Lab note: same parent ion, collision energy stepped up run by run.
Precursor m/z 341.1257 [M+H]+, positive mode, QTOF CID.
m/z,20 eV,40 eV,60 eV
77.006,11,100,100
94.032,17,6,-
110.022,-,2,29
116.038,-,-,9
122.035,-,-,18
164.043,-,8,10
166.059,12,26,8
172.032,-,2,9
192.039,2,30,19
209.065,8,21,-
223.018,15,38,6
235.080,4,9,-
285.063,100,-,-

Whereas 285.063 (C8H12F3N4O2S+) is the most intense fragment under gentle conditions, 77.006 (C2H5OS+) prevails under harsh ones.
- List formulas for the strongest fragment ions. 285.063 C8H12F3N4O2S+, 209.065 C6H8F3N4O+, 192.039 C6H5F3N3O+, 166.059 C5H7F3N3+, 122.035 C5H4N3O+, 94.032 C2H8NOS+, 77.006 C2H5OS+
- Formula: C12H19F3N4O2S
- SMILES: CC(C)(C)S(=O)CCNC(=O)Nc1cnn(CC(F)(F)F)c1
